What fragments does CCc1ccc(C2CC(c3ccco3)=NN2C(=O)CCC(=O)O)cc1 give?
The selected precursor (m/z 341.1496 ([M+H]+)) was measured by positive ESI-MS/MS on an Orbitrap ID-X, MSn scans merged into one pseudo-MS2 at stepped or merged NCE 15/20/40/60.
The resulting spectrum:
Big peaks | 173.107 323.139 145.076
Mid-size peaks | 341.149 118.065 224.107 241.134 91.054
